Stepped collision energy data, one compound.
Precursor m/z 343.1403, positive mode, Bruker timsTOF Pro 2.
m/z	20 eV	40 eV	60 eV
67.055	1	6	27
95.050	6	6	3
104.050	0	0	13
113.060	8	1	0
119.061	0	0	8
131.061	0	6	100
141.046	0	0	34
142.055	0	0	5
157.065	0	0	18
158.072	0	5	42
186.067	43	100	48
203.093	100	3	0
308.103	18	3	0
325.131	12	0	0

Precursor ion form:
[M+H]+
Which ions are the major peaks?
325.131 C17H17N4O3+; 308.103 C17H14N3O3+; 203.093 C10H11N4O+; 186.067 C10H8N3O+; 158.072 C9H8N3+; 157.065 C11H9O+; 141.046 C9H5N2+; 104.050 C7H6N+
Neutral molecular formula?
C17H18N4O4
Connectivity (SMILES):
NC(=O)c1ccn(-c2ccccc2NC(=O)C2CCC(C(=O)O)C2)n1
